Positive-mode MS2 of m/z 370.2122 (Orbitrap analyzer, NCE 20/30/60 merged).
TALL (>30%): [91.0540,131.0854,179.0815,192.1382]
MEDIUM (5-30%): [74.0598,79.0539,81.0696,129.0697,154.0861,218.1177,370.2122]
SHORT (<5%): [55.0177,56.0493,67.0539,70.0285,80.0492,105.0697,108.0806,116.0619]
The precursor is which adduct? [M+H]+. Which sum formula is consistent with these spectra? C21H27N3O3. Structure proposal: O=C(NCc1noc2c1CCCC2)N1CCOC(CCc2ccccc2)C1.
